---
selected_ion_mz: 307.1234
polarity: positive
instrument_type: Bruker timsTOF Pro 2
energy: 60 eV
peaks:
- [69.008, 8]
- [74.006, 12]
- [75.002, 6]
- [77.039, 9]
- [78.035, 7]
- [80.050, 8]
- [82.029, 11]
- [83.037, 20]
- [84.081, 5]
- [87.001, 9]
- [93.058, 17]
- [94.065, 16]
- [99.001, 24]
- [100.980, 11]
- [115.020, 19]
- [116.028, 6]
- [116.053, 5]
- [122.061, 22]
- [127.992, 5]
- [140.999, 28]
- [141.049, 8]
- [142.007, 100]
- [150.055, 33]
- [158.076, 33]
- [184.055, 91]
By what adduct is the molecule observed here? [M+H]+
Mass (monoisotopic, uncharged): 306.1150
Precursor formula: C14H19N4O2S+
Give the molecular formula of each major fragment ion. 184.055 C7H10N3OS+, 158.076 C6H12N3S+, 150.055 C8H8NO2+, 142.007 C4H4N3OS+, 122.061 C7H8NO+, 99.001 C3H3N2S+, 94.065 C6H8N+, 93.058 C6H7N+
Give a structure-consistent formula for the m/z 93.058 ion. C6H7N+
The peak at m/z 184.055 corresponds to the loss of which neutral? C7H9NO
Determine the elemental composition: C14H18N4O2S
Total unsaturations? 8
Identify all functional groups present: amide
Molecular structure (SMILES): CC(C)Cc1nnc(NC(=O)c2coc(CC3CC3)n2)s1
Which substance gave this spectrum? 2-(cyclopropylmethyl)-N-[5-(2-methylpropyl)-1,3,4-thiadiazol-2-yl]-1,3-oxazole-4-carboxamide
